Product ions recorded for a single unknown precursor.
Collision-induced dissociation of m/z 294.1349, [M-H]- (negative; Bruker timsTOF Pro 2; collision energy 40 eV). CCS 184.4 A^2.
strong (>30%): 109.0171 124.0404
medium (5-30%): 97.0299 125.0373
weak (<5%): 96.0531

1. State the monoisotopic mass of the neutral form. 295.1420
2. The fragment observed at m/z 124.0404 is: C6H6NO2-
3. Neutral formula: C15H21NO5
4. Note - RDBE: 6
5. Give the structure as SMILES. C(=O)(c1ccc(C(=O)O)o1)N(C)C1CC(OCC)C1(C)C
